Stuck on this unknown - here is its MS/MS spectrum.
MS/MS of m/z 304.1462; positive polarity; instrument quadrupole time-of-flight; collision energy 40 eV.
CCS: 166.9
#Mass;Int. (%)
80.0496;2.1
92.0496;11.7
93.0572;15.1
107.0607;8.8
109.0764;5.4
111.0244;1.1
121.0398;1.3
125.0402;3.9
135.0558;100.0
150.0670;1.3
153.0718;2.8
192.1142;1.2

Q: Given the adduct [M+H]+, what is the neutral mass? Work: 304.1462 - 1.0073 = 303.1389 Da.
Candidates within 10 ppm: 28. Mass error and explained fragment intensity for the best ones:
C17H22NO2P +0.4 ppm, 100%
C13H19F2N3O3 -1.7 ppm, 100%
C16H18FN3O2 +2.0 ppm, 100%
C19H17N3O +5.8 ppm, 100%
Product-ion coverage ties C16H18FN3O2 with C19H17N3O; formula assigned as C16H18FN3O2 (+2.0 ppm, RDBE 9).
Key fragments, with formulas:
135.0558 C7H7N2O+, loss of C9H12FNO
125.0402 C7H6FO+, loss of C9H13N3O
109.0764 C6H9N2+, loss of C10H10FNO2
107.0607 C6H7N2+, loss of C10H12FNO2
93.0572 C6H7N+, loss of C10H12FN2O2
92.0496 C6H6N+, loss of C10H13FN2O2
Which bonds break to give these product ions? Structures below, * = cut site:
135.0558 *C(=O)NCc1cccnc1
125.0402 *COc1ccccc1F
109.0764 *NCc1cccnc1
107.0607 *NCc1cccnc1
Note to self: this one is c1cncc(CNC(=O)NC(C)COc2ccccc2F)c1, C16H18FN3O2.
